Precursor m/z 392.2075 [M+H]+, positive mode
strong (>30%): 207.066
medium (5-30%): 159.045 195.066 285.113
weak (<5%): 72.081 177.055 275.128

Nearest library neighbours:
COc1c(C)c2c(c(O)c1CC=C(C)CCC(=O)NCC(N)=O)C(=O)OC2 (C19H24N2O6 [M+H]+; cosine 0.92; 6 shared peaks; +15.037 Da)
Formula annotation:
C21H29NO6
Which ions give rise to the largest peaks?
285.113 C17H17O4+, 207.066 C11H11O4+, 195.066 C10H11O4+, 177.055 C10H9O3+, 159.045 C10H7O2+
Structure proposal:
COc1c(C)c2c(c(O)c1CC=C(C)CCC(=O)NCC(C)(C)O)C(=O)OC2
Which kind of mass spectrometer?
Bruker timsTOF Pro 2
CE:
40 eV
Collision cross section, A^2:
188.2
